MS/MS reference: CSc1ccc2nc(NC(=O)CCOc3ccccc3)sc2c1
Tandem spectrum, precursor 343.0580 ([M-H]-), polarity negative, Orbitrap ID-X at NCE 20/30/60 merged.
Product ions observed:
peak 93.034 100.0 <C6H5O->
peak 178.973 4.0 <C7H3N2S2->
peak 179.981 4.7 <C7H4N2S2->
peak 195.004 3.5 <C8H7N2S2->
peak 233.991 5.3
peak 249.014 13.9
peak 343.056 11.6 <C17H15N2O2S2->
